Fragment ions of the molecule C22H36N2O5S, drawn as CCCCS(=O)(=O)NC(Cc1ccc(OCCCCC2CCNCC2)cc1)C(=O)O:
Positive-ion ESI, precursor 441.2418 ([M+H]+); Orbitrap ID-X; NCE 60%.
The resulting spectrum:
140.1435;1.00 C9H18N+, 98.0964;0.53 C6H12N+, 276.1962;0.48 C17H26NO2+, 84.0807;0.42 C5H10N+, 126.1277;0.38 C8H16N+, 56.0494;0.34 C3H6N+, 112.1121;0.25 C7H14N+, 82.0650;0.22 C5H8N+, 69.0698;0.20 C5H9+, 135.0679;0.20 C8H9NO+, 138.1279;0.18 C9H16N+, 44.0494;0.18 C2H6N+, 121.0648;0.16 C8H9O+, 85.0885;0.12 C5H11N+, 70.0650;0.12 C4H8N+, 67.0541;0.11 C5H7+, 55.0542;0.10 C4H7+, 246.1854;0.09 C16H24NO+, 81.0697;0.08 C6H9+, 107.0490;0.06 C7H7O+
